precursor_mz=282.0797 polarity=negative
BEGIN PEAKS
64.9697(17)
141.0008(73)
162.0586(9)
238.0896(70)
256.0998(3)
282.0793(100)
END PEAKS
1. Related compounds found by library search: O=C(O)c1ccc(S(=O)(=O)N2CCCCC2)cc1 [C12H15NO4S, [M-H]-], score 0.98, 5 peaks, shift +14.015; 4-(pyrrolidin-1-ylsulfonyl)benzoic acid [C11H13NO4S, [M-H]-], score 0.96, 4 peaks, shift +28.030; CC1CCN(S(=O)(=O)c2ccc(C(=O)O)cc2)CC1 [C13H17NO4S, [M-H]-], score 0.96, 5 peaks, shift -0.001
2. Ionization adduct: [M-H]-
3. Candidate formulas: C14H10FN5O (+0.1 ppm), C6H12ClF2N9 (-0.9 ppm), C13H17NO4S (-3.0 ppm), C17H9N5 (+4.2 ppm), C13H14FNO5 (+4.9 ppm); 13 CHNOPSFCl formulas within 5 ppm
4. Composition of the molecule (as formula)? C13H17NO4S
5. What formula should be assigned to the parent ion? C13H16NO4S-
6. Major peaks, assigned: 238.0896 C12H16NO2S-, 162.0586 C6H12NO2S-, 141.0008 C6H5O2S-, 64.9697 HO2S-
7. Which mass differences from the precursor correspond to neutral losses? CO2 (carbon dioxide) to 238.0896
8. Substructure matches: carboxylic acid; sulfonamide; benzene ring; piperidine
9. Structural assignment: CC1CCCN(S(=O)(=O)c2ccc(C(=O)O)cc2)C1
10. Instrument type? Orbitrap ID-X
11. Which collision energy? NCE 20%
